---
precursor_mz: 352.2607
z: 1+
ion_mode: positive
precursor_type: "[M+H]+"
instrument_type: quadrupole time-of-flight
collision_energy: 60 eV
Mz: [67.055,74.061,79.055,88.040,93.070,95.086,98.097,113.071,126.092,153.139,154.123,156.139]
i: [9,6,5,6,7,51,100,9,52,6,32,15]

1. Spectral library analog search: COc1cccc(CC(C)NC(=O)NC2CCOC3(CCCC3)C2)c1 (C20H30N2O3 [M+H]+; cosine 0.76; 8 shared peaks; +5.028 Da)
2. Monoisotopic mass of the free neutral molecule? 351.2522
3. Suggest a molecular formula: C19H33N3O3
4. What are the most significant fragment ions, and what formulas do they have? 156.139 C9H18NO+, 154.123 C9H16NO+, 126.092 C7H12NO+, 98.097 C6H12N+, 95.086 C7H11+
5. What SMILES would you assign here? O=C1CCCCCN1CCCNC(=O)N1CCOCC2(CCCC2)C1
6. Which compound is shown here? N-[3-(2-oxoazepan-1-yl)propyl]-7-oxa-10-azaspiro[4.6]undecane-10-carboxamide
